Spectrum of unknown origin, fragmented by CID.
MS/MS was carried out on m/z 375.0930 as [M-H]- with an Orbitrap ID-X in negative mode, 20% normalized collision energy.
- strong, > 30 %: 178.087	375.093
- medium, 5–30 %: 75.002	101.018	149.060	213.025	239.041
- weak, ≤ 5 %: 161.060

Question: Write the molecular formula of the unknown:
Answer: C19H21ClN2O2S
Question: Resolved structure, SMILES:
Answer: Oc1cc2c(cc1O)CN(C(=S)NCCc1ccc(Cl)cc1)CCC2
Question: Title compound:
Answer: TO0A0464
